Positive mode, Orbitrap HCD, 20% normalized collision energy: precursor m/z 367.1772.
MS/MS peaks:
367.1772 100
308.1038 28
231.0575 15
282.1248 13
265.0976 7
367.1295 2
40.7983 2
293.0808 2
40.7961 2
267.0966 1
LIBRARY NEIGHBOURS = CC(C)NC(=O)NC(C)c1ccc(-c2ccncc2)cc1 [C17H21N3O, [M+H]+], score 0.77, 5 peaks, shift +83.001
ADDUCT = [M+H]+
FORMULA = C20H22N4O3
FRAGMENTS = 308.1038 C17H14N3O3+; 282.1248 C16H16N3O2+; 265.0976 C16H13N2O2+
SMILES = c1cc(C2=NN(C(=O)NCCC)C(C)c3cc4c(cc32)OCO4)ccc1N
